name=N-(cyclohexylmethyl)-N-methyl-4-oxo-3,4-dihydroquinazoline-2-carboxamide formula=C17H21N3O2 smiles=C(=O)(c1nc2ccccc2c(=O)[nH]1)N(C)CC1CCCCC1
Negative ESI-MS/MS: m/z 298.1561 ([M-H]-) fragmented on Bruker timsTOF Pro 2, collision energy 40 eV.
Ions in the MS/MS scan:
<peaks>
298.1556 | 78
283.1418 | 6
270.1609 | 100
201.0552 | 65
174.0674 | 12
145.0409 | 45
</peaks>
Collision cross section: 176.5
